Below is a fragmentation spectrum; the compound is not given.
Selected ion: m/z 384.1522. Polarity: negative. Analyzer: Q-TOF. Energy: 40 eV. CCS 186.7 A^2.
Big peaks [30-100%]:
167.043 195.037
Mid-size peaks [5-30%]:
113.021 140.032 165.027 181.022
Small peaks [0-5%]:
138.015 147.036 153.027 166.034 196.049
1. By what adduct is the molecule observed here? [M-H]-
2. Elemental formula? C21H21F2N3O2
3. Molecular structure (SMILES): c1c(F)c(F)cc2c1ncc(=O)n2CC(=O)NCCc1c(C)cc(C)cc1C
